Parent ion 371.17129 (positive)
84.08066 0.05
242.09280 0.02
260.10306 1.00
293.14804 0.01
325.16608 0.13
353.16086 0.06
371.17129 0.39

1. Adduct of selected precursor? [M+H]+
2. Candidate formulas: C19H22N4O4 (-0.2 ppm), C11H26N6O6S (+1.5 ppm), C17H27N2O5P (-4.7 ppm); 39 CHNOPSFCl formulas within 5 ppm
3. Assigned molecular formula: C19H22N4O4
4. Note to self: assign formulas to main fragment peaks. 353.16086 C19H21N4O3+; 325.16608 C18H21N4O2+; 84.08066 C5H10N+
5. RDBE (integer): 11
6. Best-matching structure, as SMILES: O=C(CCn1ccnc1)Nc1cccc(C(=O)N2CCCCC2C(=O)O)c1
7. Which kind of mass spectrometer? Orbitrap ID-X
8. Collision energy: NCE 20%
